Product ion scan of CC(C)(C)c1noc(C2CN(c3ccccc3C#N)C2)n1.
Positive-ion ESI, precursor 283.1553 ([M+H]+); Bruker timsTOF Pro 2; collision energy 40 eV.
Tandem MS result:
idx | Peak m/z | INTENSITY
:--- | :--- | :---
1 | 77.039 | 5
2 | 97.040 | 2
3 | 100.077 | 5
4 | 104.050 | 33
5 | 129.045 | 9
6 | 131.061 | 100
7 | 142.052 | 3
8 | 153.103 | 53
9 | 156.069 | 2
10 | 157.077 | 5
Ion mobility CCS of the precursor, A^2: 164.5
